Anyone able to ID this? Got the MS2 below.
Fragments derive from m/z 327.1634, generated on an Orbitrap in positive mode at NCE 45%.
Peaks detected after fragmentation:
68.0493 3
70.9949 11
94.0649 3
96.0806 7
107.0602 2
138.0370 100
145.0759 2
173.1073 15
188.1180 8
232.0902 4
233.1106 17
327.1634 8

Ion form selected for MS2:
[M+H]+
Elemental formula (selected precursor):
C18H23N4S+
Which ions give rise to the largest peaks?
233.1106 C13H17N2S+, 232.0902 C12H14N3S+, 188.1180 C11H14N3+, 173.1073 C11H13N2+, 138.0370 C7H8NS+, 96.0806 C6H10N+, 94.0649 C6H8N+
Suggest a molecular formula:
C18H22N4S
Double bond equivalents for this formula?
10
Q: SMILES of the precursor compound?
c1ccc(N2CC3CCN(Cc4csc(C5CC5)n4)C3C2)nc1
